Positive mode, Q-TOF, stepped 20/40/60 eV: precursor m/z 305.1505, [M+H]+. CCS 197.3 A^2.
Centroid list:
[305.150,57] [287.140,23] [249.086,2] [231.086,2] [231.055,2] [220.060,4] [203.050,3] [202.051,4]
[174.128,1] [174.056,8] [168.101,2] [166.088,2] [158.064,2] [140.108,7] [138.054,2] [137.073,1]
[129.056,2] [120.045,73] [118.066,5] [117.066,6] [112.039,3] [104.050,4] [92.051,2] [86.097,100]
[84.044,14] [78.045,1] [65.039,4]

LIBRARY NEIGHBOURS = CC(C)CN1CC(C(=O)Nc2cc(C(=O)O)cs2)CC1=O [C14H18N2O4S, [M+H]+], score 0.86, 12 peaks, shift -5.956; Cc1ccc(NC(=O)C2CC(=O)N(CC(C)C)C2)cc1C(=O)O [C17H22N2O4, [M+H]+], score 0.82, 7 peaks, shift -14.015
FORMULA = C16H20N2O4
NAME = 3-[1-(2-methylpropyl)-5-oxopyrrolidine-3-amido]benzoic acid
SMILES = CC(C)CN1CC(C(=O)Nc2cccc(C(=O)O)c2)CC1=O
